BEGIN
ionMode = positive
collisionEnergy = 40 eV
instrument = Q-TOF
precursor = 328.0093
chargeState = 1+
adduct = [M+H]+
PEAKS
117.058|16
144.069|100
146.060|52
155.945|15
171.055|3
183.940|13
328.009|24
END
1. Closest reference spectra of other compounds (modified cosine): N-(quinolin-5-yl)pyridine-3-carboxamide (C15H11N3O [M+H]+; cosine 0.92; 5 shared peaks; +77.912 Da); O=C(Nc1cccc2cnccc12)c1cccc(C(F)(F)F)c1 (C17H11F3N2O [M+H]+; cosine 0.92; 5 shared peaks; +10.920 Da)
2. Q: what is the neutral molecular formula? C15H10BrN3O
3. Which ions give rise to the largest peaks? 183.940 C6H3BrNO+; 155.945 C5H3BrN+; 144.069 C9H8N2+
4. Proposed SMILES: O=C(Nc1cccc2ncccc12)c1cncc(Br)c1
5. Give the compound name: 5-bromo-N-(quinolin-5-yl)pyridine-3-carboxamide
